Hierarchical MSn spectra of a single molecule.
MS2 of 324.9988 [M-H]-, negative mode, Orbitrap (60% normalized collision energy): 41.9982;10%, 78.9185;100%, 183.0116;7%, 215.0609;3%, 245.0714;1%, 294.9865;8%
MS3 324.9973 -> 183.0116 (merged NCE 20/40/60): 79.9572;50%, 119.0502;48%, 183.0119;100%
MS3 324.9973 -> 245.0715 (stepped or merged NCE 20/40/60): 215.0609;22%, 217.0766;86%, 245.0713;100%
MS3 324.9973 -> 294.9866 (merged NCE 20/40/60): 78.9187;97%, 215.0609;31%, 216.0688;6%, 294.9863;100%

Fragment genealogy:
C16H10BrN2O- -(BrH)-> C16H9N2O-
C16H10BrN2O- -(CH2O)-> C15H8BrN2-
{"formula": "C16H11BrN2O", "smiles": "O=C1Cc2c([nH]c3ccc(Br)cc23)-c2ccccc2N1", "name": "kenpaullone"}
